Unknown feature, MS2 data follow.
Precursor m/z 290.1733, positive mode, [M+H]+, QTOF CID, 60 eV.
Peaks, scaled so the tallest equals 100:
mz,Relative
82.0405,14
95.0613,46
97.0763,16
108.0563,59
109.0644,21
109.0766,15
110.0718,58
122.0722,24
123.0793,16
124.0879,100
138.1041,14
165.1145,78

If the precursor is [M+H]+, then M = 290.1733 - 1.0073 = 289.1660 Da.
At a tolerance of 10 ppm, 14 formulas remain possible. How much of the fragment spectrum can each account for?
C10H20FN7O2 -0.8 ppm, 100%
C11H24N5O2P -2.6 ppm, 100%
C13H19N7O +3.2 ppm, 100%
C10H23N7OS -8.5 ppm, 100%
Candidate C13H19N7O preferred (+3.2 ppm, RDBE 8); candidates such as C10H20FN7O2 achieve the same coverage only with more heteroatom kinds.
Top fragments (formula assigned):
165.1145 C8H13N4+, loss of C5H7N3O
124.0879 C6H10N3+, loss of C7H10N4O
122.0722 C6H8N3+, loss of C7H12N4O
110.0718 C5H8N3+, loss of C8H12N4O
109.0766 C6H9N2+, loss of C7H11N5O
108.0563 C5H6N3+, loss of C8H14N4O
97.0763 C5H9N2+, loss of C8H11N5O
95.0613 C5H7N2+, loss of C8H13N5O
82.0405 C3H4N3+, loss of C10H16N4O
For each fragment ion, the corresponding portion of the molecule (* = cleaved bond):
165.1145 *CCN(C*)Cc1ncnn1CC
124.0879 *CCN(*)c1cnn(C)c1
122.0722 *CCN(*)c1cnn(C)c1
110.0718 *Cc1ncnn1CC
Note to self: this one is CCn1ncnc1CN1CCN(c2cnn(C)c2)C(=O)C1, C13H19N7O.
